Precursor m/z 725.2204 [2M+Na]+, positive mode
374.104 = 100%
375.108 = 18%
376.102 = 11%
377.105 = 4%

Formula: C17H19ClFN3O2
Fragments: 374.104 C17H19ClFN3NaO2+
Instrument: Bruker timsTOF Pro 2
Collision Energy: 20 eV
Ccs: 271.2
